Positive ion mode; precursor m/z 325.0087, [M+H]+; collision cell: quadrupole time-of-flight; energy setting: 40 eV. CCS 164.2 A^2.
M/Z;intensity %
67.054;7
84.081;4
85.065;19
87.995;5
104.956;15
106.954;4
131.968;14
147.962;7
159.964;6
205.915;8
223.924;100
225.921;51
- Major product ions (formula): 223.924 C5H3ClNO3S2+, 131.968 C4H3ClNS+, 85.065 C5H9O+
- What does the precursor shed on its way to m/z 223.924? C5H11NO
- Candidate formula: C10H13ClN2O4S2
- What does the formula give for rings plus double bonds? 5
- Moieties: amide; sulfonamide; thiophene; aryl chloride
- Assigned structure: NS(=O)(=O)c1sc(Cl)cc1C(=O)NCC1CCCO1
